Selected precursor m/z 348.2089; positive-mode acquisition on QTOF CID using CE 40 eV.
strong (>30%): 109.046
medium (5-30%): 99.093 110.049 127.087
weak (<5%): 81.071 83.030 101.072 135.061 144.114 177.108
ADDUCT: [M+H]+
FORMULA: C19H26FN3O2
SMILES: c1cc(F)ccc1C(NC(=O)CN1CCN(C)C(=O)C1)C1CCCC1
